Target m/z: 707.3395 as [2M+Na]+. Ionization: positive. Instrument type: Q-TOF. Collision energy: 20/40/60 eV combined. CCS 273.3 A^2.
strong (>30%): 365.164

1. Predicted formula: C20H23FN2O2
2. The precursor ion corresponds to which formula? C40H46F2N4NaO4+
